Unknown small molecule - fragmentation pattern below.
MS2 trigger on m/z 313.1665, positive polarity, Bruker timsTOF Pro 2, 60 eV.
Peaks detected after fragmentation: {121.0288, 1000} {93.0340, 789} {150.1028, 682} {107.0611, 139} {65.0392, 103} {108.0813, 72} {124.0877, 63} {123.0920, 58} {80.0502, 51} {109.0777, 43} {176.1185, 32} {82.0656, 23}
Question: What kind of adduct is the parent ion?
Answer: [M+H]+
Question: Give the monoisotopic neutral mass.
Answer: 312.1586
Question: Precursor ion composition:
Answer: C17H21N4O2+
Question: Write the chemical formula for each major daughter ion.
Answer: 150.1028 C8H12N3+; 121.0288 C7H5O2+; 93.0340 C6H5O+
Question: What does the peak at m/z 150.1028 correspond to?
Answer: C8H12N3+
Question: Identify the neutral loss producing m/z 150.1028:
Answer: C9H9NO2
Question: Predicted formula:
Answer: C17H20N4O2
Question: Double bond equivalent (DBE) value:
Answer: 10
Question: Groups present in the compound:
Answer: amide; phenol; aniline nitrogen; benzene ring; piperazine; pyrimidine
Question: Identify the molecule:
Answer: 4-[4-(4,5-dimethylpyrimidin-2-yl)piperazine-1-carbonyl]phenol
Question: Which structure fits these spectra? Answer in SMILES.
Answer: Cc1cnc(N2CCN(C(=O)c3ccc(O)cc3)CC2)nc1C
